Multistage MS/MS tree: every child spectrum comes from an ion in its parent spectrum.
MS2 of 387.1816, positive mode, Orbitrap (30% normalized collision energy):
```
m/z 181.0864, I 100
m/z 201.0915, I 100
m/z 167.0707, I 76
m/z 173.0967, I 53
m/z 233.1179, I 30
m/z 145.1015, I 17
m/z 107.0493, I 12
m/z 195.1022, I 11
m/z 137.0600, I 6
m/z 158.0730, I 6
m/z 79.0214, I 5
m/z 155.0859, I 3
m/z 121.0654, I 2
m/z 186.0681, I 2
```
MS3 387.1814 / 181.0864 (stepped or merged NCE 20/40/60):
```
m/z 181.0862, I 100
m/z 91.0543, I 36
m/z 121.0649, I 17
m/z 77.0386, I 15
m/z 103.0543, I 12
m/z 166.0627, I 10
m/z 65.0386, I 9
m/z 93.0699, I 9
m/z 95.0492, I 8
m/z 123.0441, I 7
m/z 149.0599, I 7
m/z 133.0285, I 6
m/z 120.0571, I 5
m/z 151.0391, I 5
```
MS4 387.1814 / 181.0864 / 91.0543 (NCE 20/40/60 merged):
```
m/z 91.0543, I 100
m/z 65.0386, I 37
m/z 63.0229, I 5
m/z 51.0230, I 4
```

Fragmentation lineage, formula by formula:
C22H27O6+, minus C12H14O3 gives C10H13O3+, minus C3H6O3 gives C7H7+
{"adduct": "[M+H-H2O]+", "formula": "C22H28O7", "class": "Tetrahydrofuran lignans", "np_class": "Shikimates and Phenylpropanoids; Lignans", "smiles": "COc1cc(C2OC(c3cc(OC)c(O)c(OC)c3)C(C)C2C)cc(OC)c1O", "name": "Fragransin B2", "reported_from": "Licaria aurea"}
